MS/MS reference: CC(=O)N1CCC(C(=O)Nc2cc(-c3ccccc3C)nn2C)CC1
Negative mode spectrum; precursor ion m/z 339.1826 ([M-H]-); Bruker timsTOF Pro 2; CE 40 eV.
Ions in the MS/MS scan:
# LARGE, over 30%
186.104 [C11H12N3-],297.172 [C17H21N4O-]
# MEDIUM, 5 to 30%
171.080,339.181 [C19H23N4O2-]
# SMALL, up to 5%
184.088 [C11H10N3-],198.067 [C11H8N3O-]
Collision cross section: 203.8
